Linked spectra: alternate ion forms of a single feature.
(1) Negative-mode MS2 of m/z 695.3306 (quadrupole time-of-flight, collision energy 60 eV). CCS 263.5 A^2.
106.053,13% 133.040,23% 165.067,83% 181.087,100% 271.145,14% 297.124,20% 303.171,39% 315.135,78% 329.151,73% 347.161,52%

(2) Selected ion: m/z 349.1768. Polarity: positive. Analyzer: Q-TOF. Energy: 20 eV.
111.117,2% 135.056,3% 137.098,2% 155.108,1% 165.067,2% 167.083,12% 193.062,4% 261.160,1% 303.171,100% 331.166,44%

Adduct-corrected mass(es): 348.1689 from 695.3306 as [2M-H]-; 348.1695 from 349.1768 as [M+H]+.
Empirical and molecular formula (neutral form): C18H24N2O5. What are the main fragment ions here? from the [2M-H]- precursor, 347.161 C18H23N2O5-, 329.151 C18H21N2O4-, 315.135 C17H19N2O4-, 181.087 C10H13O3-, 165.067 C8H9N2O2-. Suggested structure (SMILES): COC(=O)Nc1ccc(NC(=O)CC2(C(=O)O)CCCCCC2)cc1.
